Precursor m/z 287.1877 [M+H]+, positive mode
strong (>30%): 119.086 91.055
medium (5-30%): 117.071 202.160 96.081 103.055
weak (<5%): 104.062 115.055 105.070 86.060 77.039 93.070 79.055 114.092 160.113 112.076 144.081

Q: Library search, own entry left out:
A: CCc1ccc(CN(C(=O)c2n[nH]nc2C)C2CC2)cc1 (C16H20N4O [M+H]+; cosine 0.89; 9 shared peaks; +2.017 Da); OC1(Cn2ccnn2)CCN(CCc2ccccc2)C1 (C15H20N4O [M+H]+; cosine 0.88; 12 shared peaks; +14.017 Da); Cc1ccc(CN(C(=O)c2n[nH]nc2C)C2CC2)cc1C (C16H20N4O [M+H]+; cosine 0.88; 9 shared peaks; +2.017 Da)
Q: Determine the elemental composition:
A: C16H22N4O
Q: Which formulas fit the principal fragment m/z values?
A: 119.086 C9H11+, 117.071 C9H9+, 91.055 C7H7+
Q: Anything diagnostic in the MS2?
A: 91.055 = benzyl/tropylium, 77.039 = phenyl
Q: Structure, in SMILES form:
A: Cc1ccc(CCN2CCC(O)(Cn3ccnn3)C2)cc1
Q: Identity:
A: 1-[2-(4-methylphenyl)ethyl]-3-[(1H-1,2,3-triazol-1-yl)methyl]pyrrolidin-3-ol
Q: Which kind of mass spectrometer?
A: Bruker timsTOF Pro 2
Q: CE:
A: 40 eV
Q: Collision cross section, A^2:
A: 165.5
